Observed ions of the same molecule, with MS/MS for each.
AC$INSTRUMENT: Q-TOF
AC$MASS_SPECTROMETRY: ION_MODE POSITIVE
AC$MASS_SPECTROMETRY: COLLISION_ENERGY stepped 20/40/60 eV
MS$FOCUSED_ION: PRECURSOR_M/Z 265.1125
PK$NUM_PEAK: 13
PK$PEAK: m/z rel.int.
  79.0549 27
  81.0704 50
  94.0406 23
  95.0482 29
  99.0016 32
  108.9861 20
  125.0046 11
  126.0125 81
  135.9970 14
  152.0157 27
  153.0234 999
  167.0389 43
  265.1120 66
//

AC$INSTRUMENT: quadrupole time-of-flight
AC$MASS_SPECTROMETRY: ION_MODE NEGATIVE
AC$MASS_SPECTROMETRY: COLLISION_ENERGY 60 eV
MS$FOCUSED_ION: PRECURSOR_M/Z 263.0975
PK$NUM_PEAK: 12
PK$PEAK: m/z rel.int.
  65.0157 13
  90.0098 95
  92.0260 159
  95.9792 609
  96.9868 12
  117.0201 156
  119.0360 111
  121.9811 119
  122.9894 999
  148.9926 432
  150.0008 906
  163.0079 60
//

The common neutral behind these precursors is 264.1052 from 265.1125 as [M+H]+; 264.1048 from 263.0975 as [M-H]-.
Formula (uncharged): C12H16N4OS. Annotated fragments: from the [M-H]- precursor, 163.0079 C6H3N4S-; 148.9926 C5HN4S-; 119.0360 C5H3N4-; 117.0201 C5HN4-. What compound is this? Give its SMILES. COCC1(CSc2nc3ncncc3[nH]2)CCC1.
